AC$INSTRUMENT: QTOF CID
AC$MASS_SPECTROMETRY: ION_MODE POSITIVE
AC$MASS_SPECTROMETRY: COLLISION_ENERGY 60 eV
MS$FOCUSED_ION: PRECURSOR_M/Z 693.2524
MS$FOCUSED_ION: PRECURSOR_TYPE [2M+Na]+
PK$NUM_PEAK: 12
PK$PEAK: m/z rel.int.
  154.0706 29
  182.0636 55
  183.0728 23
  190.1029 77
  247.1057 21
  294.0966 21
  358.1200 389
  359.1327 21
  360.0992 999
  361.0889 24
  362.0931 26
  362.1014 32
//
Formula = C16H21N3O3S
Smiles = CCc1ccc(NC(=O)c2cccn2C(C)C)cc1S(N)(=O)=O
